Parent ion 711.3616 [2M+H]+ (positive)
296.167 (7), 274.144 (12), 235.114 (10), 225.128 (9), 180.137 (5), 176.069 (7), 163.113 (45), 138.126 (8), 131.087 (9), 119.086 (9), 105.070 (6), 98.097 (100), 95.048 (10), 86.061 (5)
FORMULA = C21H25NO4
PRECURSOR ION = C42H51N2O8+
SMILES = Cc1ccc(C2CCCCCN2C(=O)CCc2ccc(C(=O)O)cc2)o1
INSTRUMENT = Bruker timsTOF Pro 2
COLLISION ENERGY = 60 eV
CCS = 264.1
